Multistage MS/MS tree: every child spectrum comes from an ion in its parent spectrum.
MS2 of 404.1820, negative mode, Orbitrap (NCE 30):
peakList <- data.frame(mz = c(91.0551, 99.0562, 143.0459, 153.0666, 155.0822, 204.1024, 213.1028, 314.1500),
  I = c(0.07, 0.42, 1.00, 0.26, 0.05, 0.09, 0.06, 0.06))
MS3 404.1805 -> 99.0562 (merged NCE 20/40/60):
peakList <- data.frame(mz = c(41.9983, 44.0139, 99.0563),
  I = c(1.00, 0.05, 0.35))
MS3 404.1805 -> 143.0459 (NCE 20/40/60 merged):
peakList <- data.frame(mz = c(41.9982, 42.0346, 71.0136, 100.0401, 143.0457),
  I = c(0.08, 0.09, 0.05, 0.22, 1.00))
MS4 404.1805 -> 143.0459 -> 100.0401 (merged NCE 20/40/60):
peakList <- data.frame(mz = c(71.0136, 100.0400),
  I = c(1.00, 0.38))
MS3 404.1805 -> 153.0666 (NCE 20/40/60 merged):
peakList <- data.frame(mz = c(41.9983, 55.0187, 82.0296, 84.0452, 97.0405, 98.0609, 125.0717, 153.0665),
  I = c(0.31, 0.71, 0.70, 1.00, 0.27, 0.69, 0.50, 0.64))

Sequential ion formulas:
C20H26N3O6- -(C16H19NO5)-> C4H7N2O-
C20H26N3O6- -(C15H19NO3)-> C5H7N2O3- -(CHNO)-> C4H6NO2-
C20H26N3O6- -(C13H17NO4)-> C7H9N2O2-
- What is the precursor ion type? [M-H]-
- Molecular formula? C20H27N3O6
- What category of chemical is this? Organic acids and derivatives > Carboxylic acids and derivatives > Amino acids, peptides, and analogues
- Structural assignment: CCOC(=O)C(CCc1ccccc1)NC(C)C(=O)N1C(=O)N(C)CC1C(=O)O
- What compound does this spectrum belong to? imidapril
